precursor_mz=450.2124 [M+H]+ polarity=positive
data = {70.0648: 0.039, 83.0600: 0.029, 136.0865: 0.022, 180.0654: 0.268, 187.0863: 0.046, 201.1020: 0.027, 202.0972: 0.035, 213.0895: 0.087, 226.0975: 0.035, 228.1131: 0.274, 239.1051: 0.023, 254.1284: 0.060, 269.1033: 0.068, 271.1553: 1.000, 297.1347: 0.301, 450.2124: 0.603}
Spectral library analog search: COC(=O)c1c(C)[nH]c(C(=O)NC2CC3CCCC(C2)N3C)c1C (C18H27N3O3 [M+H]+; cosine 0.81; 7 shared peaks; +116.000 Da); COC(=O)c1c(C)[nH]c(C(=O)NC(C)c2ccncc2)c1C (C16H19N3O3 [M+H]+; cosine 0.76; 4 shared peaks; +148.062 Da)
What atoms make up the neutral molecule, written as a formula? C24H27N5O4
Main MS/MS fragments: 297.1347 C16H17N4O2+, 271.1553 C15H19N4O+, 269.1033 C14H13N4O2+, 254.1284 C15H16N3O+, 228.1131 C13H14N3O+, 213.0895 C12H11N3O+, 187.0863 C11H11N2O+, 180.0654 C9H10NO3+
Which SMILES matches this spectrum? COc1ccc(-c2ccc(N3CCN(C(=O)Nc4cc(OC)cc(OC)c4)CC3)nn2)cc1
Which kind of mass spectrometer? Orbitrap ID-X
CE: merged NCE 20/30/60
